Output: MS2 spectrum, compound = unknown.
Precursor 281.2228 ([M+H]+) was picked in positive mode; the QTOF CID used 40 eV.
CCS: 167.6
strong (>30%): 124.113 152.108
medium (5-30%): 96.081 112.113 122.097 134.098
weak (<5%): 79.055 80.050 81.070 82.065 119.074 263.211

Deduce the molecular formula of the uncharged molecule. C16H28N2O2
Moieties: amide, alcohol, tertiary amine, piperidine
Compound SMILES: CN(CC1(O)CCCC1)C(=O)C1CCN(C2CC2)CC1
